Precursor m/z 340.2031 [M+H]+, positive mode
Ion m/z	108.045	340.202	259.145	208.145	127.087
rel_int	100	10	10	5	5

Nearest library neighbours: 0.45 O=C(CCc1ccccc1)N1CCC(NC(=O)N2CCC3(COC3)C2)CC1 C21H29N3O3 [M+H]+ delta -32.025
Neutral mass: 339.1947
Formula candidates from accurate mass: C18H30NO3P (-1.5 ppm), C20H25N3O2 (+3.4 ppm), C15H31FNO4P (-4.9 ppm); 28 CHNOPSFCl formulas within 10 ppm
Anyone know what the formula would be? C20H25N3O2
Fragmentation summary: 259.145 C15H19N2O2+; 208.145 C11H18N3O+; 127.087 C6H11N2O+; 108.045 C6H6NO+
Tentative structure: Cn1cccc1C(=O)N1CCCN(C(=O)CCc2ccccc2)CC1
Which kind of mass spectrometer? Bruker timsTOF Pro 2
CE: 20 eV
Collision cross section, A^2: 175.0
